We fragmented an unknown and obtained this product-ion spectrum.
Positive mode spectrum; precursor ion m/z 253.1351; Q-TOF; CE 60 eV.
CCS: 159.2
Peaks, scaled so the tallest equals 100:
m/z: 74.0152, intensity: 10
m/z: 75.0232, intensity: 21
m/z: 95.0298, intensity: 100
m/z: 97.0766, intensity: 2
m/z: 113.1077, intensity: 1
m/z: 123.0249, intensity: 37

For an [M+H]+ ion, the uncharged species has mass 253.1351 - 1.0073 = 252.1278 Da.
12 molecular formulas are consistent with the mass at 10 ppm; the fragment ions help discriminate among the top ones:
C13H17FN2O2 +1.7 ppm, 100%
C10H18F2N2O3 -2.9 ppm, 82%
C13H20N2OS -7.2 ppm, 42%
C6H14F2N8O +7.8 ppm, 88%
Preferred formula C13H17FN2O2 -- +1.7 ppm, RDBE 6, strongest fragment support.
Reading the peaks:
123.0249 C7H4FO+, loss of C6H14N2O
95.0298 C6H4F+, loss of C7H14N2O2
75.0232 C6H3+, loss of C7H15FN2O2
74.0152 C6H2+, loss of C7H16FN2O2
Record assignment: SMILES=CC(C)C(=O)NCCNC(=O)c1ccc(F)cc1; formula=C13H17FN2O2
